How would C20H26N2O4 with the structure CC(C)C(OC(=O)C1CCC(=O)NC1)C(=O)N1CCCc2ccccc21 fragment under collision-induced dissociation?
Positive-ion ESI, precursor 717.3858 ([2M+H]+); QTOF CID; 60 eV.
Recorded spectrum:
Ion m/z|norm. int.|ion
98.061|15|C5H8NO+
126.055|28|C6H8NO2+
134.097|3|C9H12N+
160.076|9|C10H10NO+
198.113|100|C10H16NO3+
216.139|7|C14H18NO+
234.149|5|C14H20NO2+
359.197|2|C20H27N2O4+
CCS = 258.0
